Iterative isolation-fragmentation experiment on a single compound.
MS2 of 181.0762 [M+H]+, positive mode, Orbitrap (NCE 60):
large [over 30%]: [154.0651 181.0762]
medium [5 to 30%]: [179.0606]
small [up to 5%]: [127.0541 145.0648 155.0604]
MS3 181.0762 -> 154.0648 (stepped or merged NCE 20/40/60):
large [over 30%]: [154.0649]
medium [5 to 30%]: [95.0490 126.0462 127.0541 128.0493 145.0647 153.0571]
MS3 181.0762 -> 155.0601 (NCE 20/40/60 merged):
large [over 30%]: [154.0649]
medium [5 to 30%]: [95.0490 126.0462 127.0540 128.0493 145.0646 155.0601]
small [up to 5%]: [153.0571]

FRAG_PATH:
C12H9N2+ -(CHN)-> C11H8N+
C12H9N2+ -(C2H2)-> C10H7N2+
Question: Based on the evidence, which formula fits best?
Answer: C12H8N2
Question: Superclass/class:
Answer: Organoheterocyclic compounds > Phenanthrolines
Question: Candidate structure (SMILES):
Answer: c1cnc2c(c1)ccc1cccnc12
Question: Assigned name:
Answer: 1,10-phenanthroline
